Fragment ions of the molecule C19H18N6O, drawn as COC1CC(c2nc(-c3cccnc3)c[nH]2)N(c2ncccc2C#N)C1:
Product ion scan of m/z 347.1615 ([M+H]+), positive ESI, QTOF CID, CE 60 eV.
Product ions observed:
196.087 <100> = C12H10N3+
144.056 <69> = C8H6N3+
103.030 <50> = C6H3N2+
170.072 <49> = C10H8N3+
133.064 <40>
169.076 <33> = C11H9N2+
119.061 <27> = C7H7N2+
132.057 <25> = C7H6N3+
143.061 <19> = C9H7N2+
161.059 <19>
146.072 <17> = C8H8N3+
195.080 <14>
Collision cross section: 181.4
